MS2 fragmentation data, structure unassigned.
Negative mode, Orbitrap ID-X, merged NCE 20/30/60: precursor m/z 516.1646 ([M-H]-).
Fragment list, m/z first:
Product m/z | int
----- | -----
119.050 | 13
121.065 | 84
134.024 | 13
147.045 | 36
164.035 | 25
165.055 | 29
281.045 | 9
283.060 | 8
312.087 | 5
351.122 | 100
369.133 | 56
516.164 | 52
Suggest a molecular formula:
C29H27NO8
Molecular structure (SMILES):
O=C(O)CCc1cc(C(=O)c2ccc(OC3CCCC3)cc2O)ccc1OCc1ccc2c(=O)[nH]oc2c1
